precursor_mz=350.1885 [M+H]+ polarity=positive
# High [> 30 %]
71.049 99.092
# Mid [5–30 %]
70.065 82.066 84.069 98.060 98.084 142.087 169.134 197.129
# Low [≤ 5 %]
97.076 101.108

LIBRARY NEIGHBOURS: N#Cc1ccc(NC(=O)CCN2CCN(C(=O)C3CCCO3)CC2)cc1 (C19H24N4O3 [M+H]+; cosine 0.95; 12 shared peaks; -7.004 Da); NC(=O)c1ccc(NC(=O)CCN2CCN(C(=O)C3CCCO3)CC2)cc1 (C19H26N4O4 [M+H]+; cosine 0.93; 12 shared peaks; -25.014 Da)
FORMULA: C18H24FN3O3
FRAGMENTS: 197.129 C10H17N2O2+; 169.134 C9H17N2O+; 99.092 C5H11N2+; 98.084 C5H10N2+; 98.060 C5H8NO+; 84.069 C4H8N2+; 71.049 C4H7O+; 70.065 C4H8N+
NAME: N-(3-fluorophenyl)-3-[4-(oxolane-2-carbonyl)piperazin-1-yl]propanamide
SMILES: C1CN(C(=O)C2CCCO2)CCN1CCC(=O)Nc1cccc(F)c1
INSTRUMENT: Bruker timsTOF Pro 2
COLLISION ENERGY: 60 eV
CCS: 191.1
